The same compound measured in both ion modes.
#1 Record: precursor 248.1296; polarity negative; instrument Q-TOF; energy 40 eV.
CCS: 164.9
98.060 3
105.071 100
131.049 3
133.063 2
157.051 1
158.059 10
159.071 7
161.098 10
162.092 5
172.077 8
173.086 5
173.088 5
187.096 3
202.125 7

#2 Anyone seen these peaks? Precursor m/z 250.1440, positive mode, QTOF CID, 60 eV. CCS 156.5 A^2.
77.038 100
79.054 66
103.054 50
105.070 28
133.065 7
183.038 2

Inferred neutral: 249.1369 from 248.1296 as [M-H]-; 249.1367 from 250.1440 as [M+H]+
1. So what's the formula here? C14H19NO3
2. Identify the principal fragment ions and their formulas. from the [M+H]+ precursor, 133.065 C9H9O+, 105.070 C8H9+, 103.054 C8H7+, 79.054 C6H7+, 77.038 C6H5+
3. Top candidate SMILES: CCc1ccc(C(=O)N(C)C(CC)C(=O)O)cc1
